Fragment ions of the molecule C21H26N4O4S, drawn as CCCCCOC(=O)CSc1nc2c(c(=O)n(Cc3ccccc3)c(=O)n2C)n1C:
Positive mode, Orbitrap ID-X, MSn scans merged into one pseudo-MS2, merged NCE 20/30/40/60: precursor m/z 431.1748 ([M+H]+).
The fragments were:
above 30% of base peak:
91.054 [C7H7+]	301.075 [C14H13N4O2S+]	361.096 [C16H17N4O4S+]	431.175 [C21H27N4O4S+]
5-30%:
65.038 [C5H5+]	302.083	343.086 [C16H15N4O3S+]
below 5%:
99.001	111.019	182.038	211.028 [C7H7N4O2S+]	223.028 [C8H7N4O2S+]	283.050 [C10H11N4O4S+]	285.080 [C14H13N4OS+]	315.091 [C15H15N4O2S+]
